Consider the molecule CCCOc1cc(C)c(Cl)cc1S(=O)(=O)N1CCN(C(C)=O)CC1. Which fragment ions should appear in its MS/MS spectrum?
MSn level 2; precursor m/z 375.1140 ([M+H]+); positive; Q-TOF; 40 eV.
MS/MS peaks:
| mz | Abundance | Ion |
| ----- | ----- | ----- |
| 83.0603 | 5 | C4H7N2+ |
| 84.0683 | 2 | C4H8N2+ |
| 85.0762 | 39 | C4H9N2+ |
| 87.0919 | 100 | C4H11N2+ |
| 97.0109 | 3 |  |
| 129.1028 | 4 | C6H13N2O+ |
| 142.0187 | 4 |  |
| 144.9875 | 8 | C6H6ClS+ |
| 149.0384 | 10 |  |
| 157.0055 | 3 |  |
| 160.9830 | 27 | C6H6ClOS+ |
| 172.9827 | 13 | C7H6ClOS+ |
| 184.9823 | 6 | C8H6ClOS+ |
| 188.9779 | 47 | C7H6ClO2S+ |
| 291.0564 | 7 | C11H16ClN2O3S+ |
| 333.1029 | 5 | C14H22ClN2O3S+ |
CCS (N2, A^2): 188.4
